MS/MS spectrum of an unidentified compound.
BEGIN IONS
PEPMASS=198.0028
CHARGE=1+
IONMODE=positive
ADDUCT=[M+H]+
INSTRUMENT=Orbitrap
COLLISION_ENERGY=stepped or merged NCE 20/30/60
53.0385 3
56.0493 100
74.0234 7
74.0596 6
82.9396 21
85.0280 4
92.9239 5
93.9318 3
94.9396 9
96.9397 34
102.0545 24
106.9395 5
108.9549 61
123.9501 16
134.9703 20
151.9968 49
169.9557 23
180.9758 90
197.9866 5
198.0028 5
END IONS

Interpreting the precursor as [M+H]+ gives M = 198.0028 - 1.0073, i.e. 196.9955 Da.
Elemental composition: C5H11NO2Se, +0.1 ppm, RDBE 1.
Which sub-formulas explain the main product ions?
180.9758 C5H9O2Se+, loss of ammonia (H3N)
151.9968 C4H10NSe+, loss of formic acid (or H2O + CO) (CH2O2)
134.9703 C4H7Se+, loss of CH5NO2
108.9549 C2H5Se+, loss of C3H7NO2
102.0545 C4H8NO2+, loss of CH4Se
82.9396 H3Se+, loss of C5H9NO2
56.0493 C3H6N+, loss of C2H6O2Se
Fragment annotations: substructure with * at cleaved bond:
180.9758 *C(CC[Se]C)C(=O)O
151.9968 *C(N)CC[Se]C
134.9703 *C(*)CC[Se]C
102.0545 *CCC(N)C(=O)O
Classify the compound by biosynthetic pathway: Amino acids and Peptides; Small peptides
Natural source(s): Homo sapiens, Allium sativum
Answer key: L-selenomethionine (C5H11NO2Se); SMILES C[Se]CCC(N)C(=O)O
